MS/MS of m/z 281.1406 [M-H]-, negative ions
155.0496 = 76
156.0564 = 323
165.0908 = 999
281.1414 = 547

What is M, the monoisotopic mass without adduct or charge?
282.1481
Formula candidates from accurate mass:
C16H18N4O (-0.7 ppm), C11H18F4N4 (+4.0 ppm), C15H23ClN2O (-7.1 ppm), C9H23N4O4P (+7.7 ppm); 19 CHNOPSFCl formulas within 10 ppm
Which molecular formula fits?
C16H18N4O
Main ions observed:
165.0908 C8H11N3O-; 156.0564 C9H6N3-
Write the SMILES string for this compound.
c1(CNc2nnc(C3CCCCC3)o2)cccc(C#N)c1
Identify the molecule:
3-{[(5-cyclohexyl-1,3,4-oxadiazol-2-yl)amino]methyl}benzonitrile
Instrument:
Bruker timsTOF Pro 2
CE:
20 eV
CCS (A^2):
190.1
